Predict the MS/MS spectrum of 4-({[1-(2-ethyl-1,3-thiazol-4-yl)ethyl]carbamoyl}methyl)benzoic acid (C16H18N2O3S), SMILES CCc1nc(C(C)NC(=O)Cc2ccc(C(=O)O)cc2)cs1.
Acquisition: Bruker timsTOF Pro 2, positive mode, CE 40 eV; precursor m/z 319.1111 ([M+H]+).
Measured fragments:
```text
140.053,"1.000" <C7H10NS+>
135.045,"0.021" <C8H7O2+>
125.030,"0.079" <C6H7NS+>
85.011,"0.114"
```
CCS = 177.0
